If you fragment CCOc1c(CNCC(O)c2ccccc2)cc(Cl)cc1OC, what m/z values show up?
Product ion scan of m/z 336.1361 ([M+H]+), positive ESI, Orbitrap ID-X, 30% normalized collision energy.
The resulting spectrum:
m/z,I
318.1263,3.7
199.0521,100.0
184.0287,9.5
171.0207,78.8
170.0130,20.6
169.0415,32.3
169.0052,5.3
143.0258,21.0
141.0464,3.3
141.0101,33.8
120.0807,5.8
